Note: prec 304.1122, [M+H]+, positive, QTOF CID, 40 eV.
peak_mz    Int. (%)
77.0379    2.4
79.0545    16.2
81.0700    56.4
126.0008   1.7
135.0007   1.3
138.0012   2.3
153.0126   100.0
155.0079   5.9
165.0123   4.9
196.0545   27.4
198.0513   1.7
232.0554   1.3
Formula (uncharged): C15H17N3O2S
Looking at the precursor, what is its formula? C15H18N3O2S+
Structure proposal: O=C(C1CC=CCC1)N(C)Cc1nc2ccsc2c(=O)[nH]1
